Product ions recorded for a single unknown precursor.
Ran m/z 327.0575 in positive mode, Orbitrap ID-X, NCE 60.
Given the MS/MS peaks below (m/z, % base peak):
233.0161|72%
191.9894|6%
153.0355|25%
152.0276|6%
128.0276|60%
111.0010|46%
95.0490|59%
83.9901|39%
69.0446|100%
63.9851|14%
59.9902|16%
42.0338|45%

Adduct [M+H]+ -> M = 327.0575 - 1.0073 = 326.0502 Da
My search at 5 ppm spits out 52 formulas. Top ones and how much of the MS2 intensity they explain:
C12H14N4O3S2 -1.6 ppm, 100%
C9H12F2N4O5S +1.8 ppm, 100%
C10H8F2N8OS -2.3 ppm, 100%
Rather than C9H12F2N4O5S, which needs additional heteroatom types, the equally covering C12H14N4O3S2 is selected (-1.6 ppm, RDBE 8).
Top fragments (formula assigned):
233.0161 C6H9N4O2S2+, loss of C6H6O
153.0355 C6H7N3S+, loss of C6H8NO3S
152.0276 C6H6N3S+, loss of C6H9NO3S
95.0490 C6H7O+, loss of C6H8N4O2S2
63.9851 H2NOS+, loss of C12H13N3O2S
59.9902 CH2NS+, loss of C11H13N3O3S
Possible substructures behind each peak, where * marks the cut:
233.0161 *NS(=O)(=O)c1c(C)nc2sc(C)nn12
153.0355 *c1c(C)nc2sc(C)nn12
152.0276 *c1c(C)nc2sc(C)nn12
95.0490 *Cc1ccc(C)o1
Our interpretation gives 2,6-DIMETHYL-N-[(5-METHYLFURAN-2-YL)METHYL]IMIDAZO[2,1-B][1,3,4]THIADIAZOLE-5-SULFONAMIDE (C12H14N4O3S2): Cc1ccc(CNS(=O)(=O)c2c(C)nc3sc(C)nn23)o1
